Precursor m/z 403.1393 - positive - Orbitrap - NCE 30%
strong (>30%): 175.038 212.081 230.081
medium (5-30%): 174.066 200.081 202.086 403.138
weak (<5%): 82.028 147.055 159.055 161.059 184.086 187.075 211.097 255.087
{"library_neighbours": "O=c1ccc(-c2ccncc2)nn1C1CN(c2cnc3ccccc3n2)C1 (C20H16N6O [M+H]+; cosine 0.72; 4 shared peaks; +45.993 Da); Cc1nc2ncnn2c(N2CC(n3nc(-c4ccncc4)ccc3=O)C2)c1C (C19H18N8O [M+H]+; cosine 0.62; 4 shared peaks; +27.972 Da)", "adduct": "[M+H]+", "neutral_mass": "402.1328", "candidate_formulas": "C14H22N6O6S (-0.3 ppm), C22H26O3S2 (-0.8 ppm), C16H27N4O2PS2 (+1.8 ppm), C22H18N4O4 (-1.9 ppm); 83 CHNOPSFCl formulas within 5 ppm", "formula": "C22H18N4O4", "precursor_ion": "C22H19N4O4+", "fragments": "230.081 C13H12NO3+, 212.081 C12H10N3O+, 175.038 C10H7O3+", "smiles": "COc1cccc2cc(C(=O)N3CC(n4nc(-c5ccncc5)ccc4=O)C3)oc12"}
